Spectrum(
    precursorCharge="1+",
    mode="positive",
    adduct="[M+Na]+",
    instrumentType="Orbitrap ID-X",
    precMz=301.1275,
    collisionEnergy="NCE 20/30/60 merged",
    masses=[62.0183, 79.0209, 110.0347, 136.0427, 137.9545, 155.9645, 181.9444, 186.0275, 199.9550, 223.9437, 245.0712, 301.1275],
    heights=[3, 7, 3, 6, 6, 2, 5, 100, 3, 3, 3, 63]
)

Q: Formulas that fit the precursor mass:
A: C13H18N4O3 (+1.4 ppm), C10H19FN4O4 (-2.7 ppm), C13H26O2S2 (+3.1 ppm), C8H19ClN8O (+4.5 ppm), C11H23N2O4P (-4.5 ppm); 6 CHNOPSFCl formulas within 5 ppm
Q: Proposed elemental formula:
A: C13H18N4O3
Q: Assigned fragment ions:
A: 186.0275 C7H5N3NaO2+
Q: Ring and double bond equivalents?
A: 7
Q: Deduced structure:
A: CN(CC1CCOC1)C(=O)Nc1cccc(C(N)=O)n1
Q: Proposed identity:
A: 6-({methyl[(oxolan-3-yl)methyl]carbamoyl}amino)pyridine-2-carboxamide
